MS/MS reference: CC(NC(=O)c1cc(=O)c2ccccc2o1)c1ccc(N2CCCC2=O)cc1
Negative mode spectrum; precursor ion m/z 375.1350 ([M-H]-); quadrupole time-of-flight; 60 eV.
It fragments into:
77.0407 196
101.0402 266
117.0347 69
145.0300 999
Ion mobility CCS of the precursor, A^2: 204.8
